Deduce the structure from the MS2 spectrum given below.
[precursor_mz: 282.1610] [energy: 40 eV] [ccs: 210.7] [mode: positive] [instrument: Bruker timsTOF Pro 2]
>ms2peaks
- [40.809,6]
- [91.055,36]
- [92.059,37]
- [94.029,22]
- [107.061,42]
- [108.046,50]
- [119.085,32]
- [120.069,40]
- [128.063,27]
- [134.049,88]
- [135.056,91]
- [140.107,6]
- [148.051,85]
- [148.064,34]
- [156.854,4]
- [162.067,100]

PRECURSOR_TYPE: [M+H]+. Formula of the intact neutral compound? C17H19N3O. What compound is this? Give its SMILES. Cc1noc2ncc(CNC(C)(C)c3ccccc3)cc12.
